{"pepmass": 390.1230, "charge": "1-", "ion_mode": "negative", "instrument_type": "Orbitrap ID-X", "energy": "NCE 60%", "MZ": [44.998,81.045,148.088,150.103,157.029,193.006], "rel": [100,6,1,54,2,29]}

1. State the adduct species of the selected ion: [M+HCOO]-
2. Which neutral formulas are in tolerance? C18H20ClN3O2 (+1.1 ppm), C16H25ClNO3P (-3.7 ppm), C14H18F3N5S (+3.8 ppm); 31 CHNOPSFCl formulas within 5 ppm
3. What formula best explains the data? C18H20ClN3O2
4. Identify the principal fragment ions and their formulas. 193.006 C10H6ClO2-, 150.103 C8H12N3-, 81.045 C4H5N2-
5. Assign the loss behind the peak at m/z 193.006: C9H15N3O2
6. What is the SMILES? O=C(Cc1cc(Cl)cc2c1OCC2)N1CCCC(c2ccn[nH]2)C1
